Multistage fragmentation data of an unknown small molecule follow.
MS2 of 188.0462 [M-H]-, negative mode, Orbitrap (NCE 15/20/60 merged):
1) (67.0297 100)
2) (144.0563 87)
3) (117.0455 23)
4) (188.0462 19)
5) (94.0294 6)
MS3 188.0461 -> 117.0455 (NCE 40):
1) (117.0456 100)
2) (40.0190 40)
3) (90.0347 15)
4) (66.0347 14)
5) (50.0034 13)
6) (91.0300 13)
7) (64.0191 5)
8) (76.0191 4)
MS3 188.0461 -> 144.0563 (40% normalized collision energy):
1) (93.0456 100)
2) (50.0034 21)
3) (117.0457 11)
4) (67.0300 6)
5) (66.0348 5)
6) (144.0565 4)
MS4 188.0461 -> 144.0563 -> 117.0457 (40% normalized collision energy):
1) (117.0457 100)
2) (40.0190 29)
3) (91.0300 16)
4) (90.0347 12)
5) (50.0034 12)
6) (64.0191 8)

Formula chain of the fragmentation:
C9H6N3O2- -(CO2)-> C8H6N3- -(CHN)-> C7H5N2-
Formula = C9H7N3O2
Smiles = O=C(O)c1ccnc(-n2cccn2)c1
Name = 2-(1H-Pyrazol-1-yl)isonicotinic acid
